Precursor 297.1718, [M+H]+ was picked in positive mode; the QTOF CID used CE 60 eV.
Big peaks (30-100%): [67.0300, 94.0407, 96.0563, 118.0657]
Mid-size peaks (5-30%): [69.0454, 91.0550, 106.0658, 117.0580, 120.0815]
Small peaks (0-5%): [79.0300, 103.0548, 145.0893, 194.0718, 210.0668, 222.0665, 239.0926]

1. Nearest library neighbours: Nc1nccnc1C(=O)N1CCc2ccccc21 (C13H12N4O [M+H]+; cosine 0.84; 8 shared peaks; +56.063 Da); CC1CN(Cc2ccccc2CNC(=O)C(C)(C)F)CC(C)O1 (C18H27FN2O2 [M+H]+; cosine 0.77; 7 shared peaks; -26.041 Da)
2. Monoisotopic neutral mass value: 296.1637
3. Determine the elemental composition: C17H20N4O
4. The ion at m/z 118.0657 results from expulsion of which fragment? C9H13N3O
5. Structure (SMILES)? CC(C)(C)C1CN(C(=O)c2nccnc2N)c2ccccc21
